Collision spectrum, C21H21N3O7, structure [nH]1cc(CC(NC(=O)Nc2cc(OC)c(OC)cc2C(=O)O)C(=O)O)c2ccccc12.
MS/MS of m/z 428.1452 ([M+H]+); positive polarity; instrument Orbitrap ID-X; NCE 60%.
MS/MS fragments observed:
118.0650:9.8 = C8H8N+,
125.0595:10.6 = C7H9O2+,
144.0806:9.0 = C10H10N+,
146.0599:36.5 = C9H8NO+,
152.0704:45.7 = C8H10NO2+,
180.0653:100.0 = C9H10NO3+,
185.0708:9.0 = C11H9N2O+,
206.0447:13.4 = C10H8NO4+
